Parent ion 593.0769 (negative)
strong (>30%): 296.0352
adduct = [2M-H]-
formula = C11H11N3O5S
instrument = Bruker timsTOF Pro 2
collision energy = 20 eV
ccs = 216.3
